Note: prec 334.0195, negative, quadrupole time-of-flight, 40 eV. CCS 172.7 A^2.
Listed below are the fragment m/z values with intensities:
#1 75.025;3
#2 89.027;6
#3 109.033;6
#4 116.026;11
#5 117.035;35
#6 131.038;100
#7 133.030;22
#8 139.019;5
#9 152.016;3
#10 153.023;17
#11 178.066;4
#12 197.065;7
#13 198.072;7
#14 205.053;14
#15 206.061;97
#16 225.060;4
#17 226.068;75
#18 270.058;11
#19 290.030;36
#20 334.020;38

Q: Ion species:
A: [M-H]-
Q: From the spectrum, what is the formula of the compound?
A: C15H10FNO5S
Q: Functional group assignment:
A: carboxylic acid; aniline nitrogen; sulfonamide; benzene ring; furan; aryl fluoride
Q: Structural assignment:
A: O=S(=O)(Nc1ccc(C(=O)O)cc1F)c1cc2ccccc2o1
Q: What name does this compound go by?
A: 4-(1-benzofuran-2-sulfonamido)-3-fluorobenzoic acid
